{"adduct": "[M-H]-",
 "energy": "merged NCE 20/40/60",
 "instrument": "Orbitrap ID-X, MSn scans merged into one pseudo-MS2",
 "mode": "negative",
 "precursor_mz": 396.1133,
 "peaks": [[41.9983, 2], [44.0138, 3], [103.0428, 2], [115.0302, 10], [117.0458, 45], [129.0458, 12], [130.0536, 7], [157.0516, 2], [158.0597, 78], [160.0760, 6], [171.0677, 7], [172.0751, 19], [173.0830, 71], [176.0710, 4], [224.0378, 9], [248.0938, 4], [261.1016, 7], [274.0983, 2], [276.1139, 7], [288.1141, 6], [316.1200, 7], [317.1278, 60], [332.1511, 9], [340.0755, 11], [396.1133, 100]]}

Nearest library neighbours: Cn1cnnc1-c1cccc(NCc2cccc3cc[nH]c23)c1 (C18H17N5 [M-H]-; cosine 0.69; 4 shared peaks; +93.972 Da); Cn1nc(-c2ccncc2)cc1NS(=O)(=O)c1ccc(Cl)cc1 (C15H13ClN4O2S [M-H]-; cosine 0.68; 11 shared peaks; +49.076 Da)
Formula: C19H19N5O3S
What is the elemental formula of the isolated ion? C19H18N5O3S-
From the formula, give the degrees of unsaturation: 13
Does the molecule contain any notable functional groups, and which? lactam; aniline nitrogen; sulfonamide; benzene ring
Canonical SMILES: Cn1cnnc1-c1ccc(NS(=O)(=O)c2ccc(N3CCCC3=O)cc2)cc1
